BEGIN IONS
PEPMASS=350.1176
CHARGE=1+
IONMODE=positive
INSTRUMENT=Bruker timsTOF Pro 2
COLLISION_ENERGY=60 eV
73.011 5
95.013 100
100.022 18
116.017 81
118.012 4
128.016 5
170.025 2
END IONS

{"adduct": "[M+H]+", "formula": "C16H19N3O4S", "smiles": "Cc1csc(=O)n1CCC(=O)N1CCN(C(=O)c2ccoc2)CC1"}
